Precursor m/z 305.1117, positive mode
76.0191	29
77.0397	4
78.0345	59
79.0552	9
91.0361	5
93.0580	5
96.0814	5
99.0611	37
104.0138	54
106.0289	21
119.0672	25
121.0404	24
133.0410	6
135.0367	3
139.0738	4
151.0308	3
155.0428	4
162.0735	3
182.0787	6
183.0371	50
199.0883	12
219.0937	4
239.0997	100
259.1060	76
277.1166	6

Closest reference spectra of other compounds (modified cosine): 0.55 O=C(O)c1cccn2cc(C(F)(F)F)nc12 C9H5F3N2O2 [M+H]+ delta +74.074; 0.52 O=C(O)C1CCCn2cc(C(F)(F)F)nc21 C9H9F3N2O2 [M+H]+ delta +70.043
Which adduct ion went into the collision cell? [M+H]+
Neutral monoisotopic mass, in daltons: 304.1035
Chemical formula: C13H15F3N2O3
Assign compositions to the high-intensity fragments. 277.1166 C12H16F3N2O2+; 259.1060 C12H14F3N2O+; 182.0787 C7H11F3NO+; 119.0672 C6H9F2+; 106.0289 C6H4NO+; 99.0611 C6H8F+; 96.0814 C6H10N+; 91.0361 C4H5F2+
Output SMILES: c1c(C(=O)NC(C(C)CC)C(F)(F)F)ccnc1C(=O)O
Instrument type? Bruker timsTOF Pro 2
Collision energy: 40 eV
Collision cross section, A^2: 171.8
